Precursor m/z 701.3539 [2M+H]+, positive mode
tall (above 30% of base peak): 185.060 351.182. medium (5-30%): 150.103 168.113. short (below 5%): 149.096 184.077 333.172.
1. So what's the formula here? C20H22N4O2
2. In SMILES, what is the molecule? CCc1nnc2n1CC(NC(=O)c1cc3ccccc3cc1OC)CC2
3. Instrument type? Bruker timsTOF Pro 2
4. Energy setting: 60 eV
5. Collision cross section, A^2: 267.6
